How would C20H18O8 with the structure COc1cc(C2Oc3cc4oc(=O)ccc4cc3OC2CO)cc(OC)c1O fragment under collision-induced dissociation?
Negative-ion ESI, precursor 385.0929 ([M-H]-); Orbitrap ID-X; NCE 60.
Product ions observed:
- 176.011 (100) = C9H4O4-
- 148.016 (83) = C8H4O3-
- 177.018 (77) = C9H5O4-
- 104.026 (74) = C7H4O-
- 133.029 (16) = C8H5O2-
- 120.021 (10) = C7H4O2-
- 105.034 (6) = C7H5O-
- 89.039 (2) = C7H5-
- 149.024 (2) = C8H5O3-
